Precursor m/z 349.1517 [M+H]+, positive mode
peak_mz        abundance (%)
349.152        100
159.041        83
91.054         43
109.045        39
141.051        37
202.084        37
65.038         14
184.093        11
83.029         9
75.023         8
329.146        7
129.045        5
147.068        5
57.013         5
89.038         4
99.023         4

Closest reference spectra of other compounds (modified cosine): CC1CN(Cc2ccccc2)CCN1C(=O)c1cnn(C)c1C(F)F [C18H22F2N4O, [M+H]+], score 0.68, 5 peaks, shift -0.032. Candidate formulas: C17H16N8O (-0.8 ppm), C19H19F3N2O (-1.5 ppm), C15H26FN2O2PS (+2.2 ppm), C14H28ClF2O3P (+3.3 ppm), C12H25FO10 (+3.6 ppm); 32 CHNOPSFCl formulas within 5 ppm. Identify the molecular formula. C19H19F3N2O. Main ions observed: 202.084 C10H11F3N+, 184.093 C10H12F2N+, 159.041 C8H6F3+, 141.051 C8H7F2+, 109.045 C7H6F+, 91.054 C7H7+, 75.023 C6H3+, 65.038 C5H5+. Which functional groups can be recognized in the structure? tertiary amine, benzene ring, pyridine, piperidine, trifluoromethyl. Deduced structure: O=c1cccc2n1CC1CC2CN(Cc2cccc(C(F)(F)F)c2)C1. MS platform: Orbitrap ID-X, MSn scans merged into one pseudo-MS2. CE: stepped or merged NCE 20/40/45/60.
